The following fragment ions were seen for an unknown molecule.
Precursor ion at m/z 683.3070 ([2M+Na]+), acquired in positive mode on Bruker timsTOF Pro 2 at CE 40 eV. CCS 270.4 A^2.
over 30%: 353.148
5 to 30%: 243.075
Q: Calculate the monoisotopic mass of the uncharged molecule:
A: 330.1580
Q: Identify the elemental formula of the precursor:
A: C36H44N4NaO8+
Q: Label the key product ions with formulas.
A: 353.148 C18H22N2NaO4+; 243.075 C11H12N2NaO3+
Q: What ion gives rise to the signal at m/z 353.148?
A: C18H22N2NaO4+
Q: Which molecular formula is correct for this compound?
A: C18H22N2O4
Q: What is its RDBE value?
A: 9
Q: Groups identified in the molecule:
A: ester, amide, methoxy, benzene ring
Q: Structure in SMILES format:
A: COC(=O)CCN(C(=O)CC1CCCC1)c1nc2ccccc2o1
